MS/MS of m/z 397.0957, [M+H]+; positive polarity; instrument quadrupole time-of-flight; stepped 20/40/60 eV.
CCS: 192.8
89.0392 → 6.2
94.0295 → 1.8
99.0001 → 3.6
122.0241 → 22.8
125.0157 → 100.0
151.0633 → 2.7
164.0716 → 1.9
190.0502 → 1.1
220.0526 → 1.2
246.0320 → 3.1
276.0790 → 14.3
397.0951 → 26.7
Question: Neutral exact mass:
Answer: 396.0877
Question: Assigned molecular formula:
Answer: C21H17ClN2O4
Question: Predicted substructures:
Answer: amide; benzene ring; pyridine; aryl chloride
Question: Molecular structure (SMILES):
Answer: N(C(=O)c1ccc(=O)n(Cc2ccccc2Cl)c1)c1cccc2c1OCCO2
